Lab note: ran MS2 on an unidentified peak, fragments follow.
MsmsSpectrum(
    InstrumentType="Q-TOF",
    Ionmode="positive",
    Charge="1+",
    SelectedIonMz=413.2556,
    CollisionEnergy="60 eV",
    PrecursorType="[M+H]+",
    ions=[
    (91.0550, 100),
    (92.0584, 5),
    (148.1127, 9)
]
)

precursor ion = C23H33N4O3+
fragments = 148.1127 C10H14N+; 91.0550 C7H7+
diagnostic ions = 91.0550 = benzyl/tropylium
formula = C23H32N4O3
smiles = CC(C(=O)N1CCCCC1c1nnc(C2CCOCC2)o1)N(C)Cc1ccccc1
